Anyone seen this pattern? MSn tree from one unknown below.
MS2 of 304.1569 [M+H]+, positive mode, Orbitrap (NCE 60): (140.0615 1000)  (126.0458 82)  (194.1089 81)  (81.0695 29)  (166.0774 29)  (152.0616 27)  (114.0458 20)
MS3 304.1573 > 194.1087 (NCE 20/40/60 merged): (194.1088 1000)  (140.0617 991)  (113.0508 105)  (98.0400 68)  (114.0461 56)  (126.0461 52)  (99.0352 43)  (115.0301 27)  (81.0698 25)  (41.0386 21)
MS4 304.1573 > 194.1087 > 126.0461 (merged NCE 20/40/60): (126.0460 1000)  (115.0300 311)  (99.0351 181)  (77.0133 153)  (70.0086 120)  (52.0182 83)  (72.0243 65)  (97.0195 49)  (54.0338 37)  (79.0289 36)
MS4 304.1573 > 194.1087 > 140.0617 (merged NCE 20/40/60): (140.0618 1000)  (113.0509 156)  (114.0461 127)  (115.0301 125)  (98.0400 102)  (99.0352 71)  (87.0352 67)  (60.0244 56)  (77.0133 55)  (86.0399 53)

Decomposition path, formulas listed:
C15H19FN5O+ -(C5H6N2O)-> C10H13FN3+ -(C5H8)-> C5H5FN3+
C15H19FN5O+ -(C5H6N2O)-> C10H13FN3+ -(C4H6)-> C6H7FN3+
FORMULA	C15H18FN5O
SMILES	Cc1cnc(OCC2CCCN(c3ncc(F)cn3)C2)nc1
